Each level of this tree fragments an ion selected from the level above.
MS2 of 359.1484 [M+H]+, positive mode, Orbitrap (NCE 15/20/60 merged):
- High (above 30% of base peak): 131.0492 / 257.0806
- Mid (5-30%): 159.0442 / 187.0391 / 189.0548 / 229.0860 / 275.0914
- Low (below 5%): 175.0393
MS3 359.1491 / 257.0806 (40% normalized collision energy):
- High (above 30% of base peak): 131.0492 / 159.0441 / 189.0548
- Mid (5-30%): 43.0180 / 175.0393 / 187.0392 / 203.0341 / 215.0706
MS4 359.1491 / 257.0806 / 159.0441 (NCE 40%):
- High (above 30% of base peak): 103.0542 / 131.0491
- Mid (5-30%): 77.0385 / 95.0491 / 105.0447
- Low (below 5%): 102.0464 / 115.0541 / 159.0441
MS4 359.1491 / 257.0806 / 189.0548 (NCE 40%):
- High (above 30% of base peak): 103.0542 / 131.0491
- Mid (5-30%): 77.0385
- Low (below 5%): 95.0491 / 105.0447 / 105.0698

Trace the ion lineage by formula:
C20H23O6+, minus C5H10O2 gives C15H13O4+, minus C5H6O2 gives C10H7O2+
C20H23O6+, minus C5H10O2 gives C15H13O4+, minus C4H4O gives C11H9O3+
1. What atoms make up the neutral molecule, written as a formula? C20H22O6
2. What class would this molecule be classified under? Phenylpropanoids and polyketides / Coumarins and derivatives
3. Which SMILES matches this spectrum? C=C1COC(c2c(OC)ccc3ccc(=O)oc23)C1OC(=O)CC(C)C
